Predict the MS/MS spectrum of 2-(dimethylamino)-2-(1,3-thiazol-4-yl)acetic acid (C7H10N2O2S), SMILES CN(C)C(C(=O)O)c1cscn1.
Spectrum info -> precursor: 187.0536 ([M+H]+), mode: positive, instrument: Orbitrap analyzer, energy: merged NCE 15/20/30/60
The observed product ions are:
187.0536	34	C7H11N2O2S+
143.0635	100	C6H11N2S+
141.0479	32	C6H9N2S+
127.0321	8	C5H7N2S+
116.0526	34
100.0212	20	C4H6NS+
82.0648	10
70.9947	9
